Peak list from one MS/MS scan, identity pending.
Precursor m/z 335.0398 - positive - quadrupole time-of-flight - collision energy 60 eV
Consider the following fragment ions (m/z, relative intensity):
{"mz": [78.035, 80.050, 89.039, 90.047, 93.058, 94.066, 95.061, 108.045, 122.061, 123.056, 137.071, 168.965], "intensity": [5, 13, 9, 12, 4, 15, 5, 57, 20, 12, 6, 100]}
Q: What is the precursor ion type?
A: [M+H]+
Q: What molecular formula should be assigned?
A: C15H15BrN2O2
Q: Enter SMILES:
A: COc1ccc(CNC(=O)Cc2ccccc2Br)cn1
